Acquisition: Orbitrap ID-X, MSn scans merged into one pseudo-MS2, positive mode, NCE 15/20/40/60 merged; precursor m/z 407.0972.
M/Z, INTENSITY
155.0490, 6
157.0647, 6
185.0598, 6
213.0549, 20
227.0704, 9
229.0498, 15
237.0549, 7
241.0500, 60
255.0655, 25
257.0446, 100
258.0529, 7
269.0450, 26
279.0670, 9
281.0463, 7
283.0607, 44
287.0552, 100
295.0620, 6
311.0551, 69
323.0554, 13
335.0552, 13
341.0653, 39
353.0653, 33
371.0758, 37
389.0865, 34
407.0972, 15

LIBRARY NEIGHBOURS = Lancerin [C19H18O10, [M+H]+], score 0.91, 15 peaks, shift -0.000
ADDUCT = [M+H]+
CANDIDATE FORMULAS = C19H18O10 (-0.2 ppm), C10H24Cl2N8OS2 (+1.9 ppm), C20H14N4O6 (-3.5 ppm), C18H21F3O3S2 (+3.7 ppm); 113 CHNOPSFCl formulas within 5 ppm
FORMULA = C19H18O10
PRECURSOR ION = C19H19O10+
RDBE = 11
NP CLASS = Shikimates and Phenylpropanoids / Xanthones / Plant xanthones
NAME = Neolancerin
SMILES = c1c(O)ccc2oc3cc(O)c(C4OC(CO)C(O)C(O)C4O)c(O)c3c(=O)c12
MAIN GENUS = Hypericum
